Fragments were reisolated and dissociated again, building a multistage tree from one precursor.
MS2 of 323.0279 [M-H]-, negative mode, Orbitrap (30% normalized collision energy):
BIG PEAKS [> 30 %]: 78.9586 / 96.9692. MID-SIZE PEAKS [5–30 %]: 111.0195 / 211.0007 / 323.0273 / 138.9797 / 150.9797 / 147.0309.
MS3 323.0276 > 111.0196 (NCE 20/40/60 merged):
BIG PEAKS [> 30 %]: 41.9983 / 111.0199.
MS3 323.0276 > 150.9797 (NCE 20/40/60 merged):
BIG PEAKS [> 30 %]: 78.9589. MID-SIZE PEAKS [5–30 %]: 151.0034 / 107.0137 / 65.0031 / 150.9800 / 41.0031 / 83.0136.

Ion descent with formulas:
C9H12N2O9P- -(C5H9O7P)-> C4H3N2O2-
C9H12N2O9P- -(C6H8N2O4)-> C3H4O5P-
Chemical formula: C9H13N2O9P. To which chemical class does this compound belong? Pyrimidine ribonucleotides. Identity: Uridine 5'-monophosphate. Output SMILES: O=c1ccn(C2OC(COP(=O)(O)O)C(O)C2O)c(=O)[nH]1.
